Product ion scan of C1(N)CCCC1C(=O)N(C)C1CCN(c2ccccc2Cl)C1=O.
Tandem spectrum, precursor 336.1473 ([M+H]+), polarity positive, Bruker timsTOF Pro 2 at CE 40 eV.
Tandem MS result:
84.0818:26[C5H10N+] 112.0767:42[C6H10NO+] 140.0268:999[C7H7ClN+] 207.0693:70[C11H12ClN2+] 225.0797:113[C11H14ClN2O+]
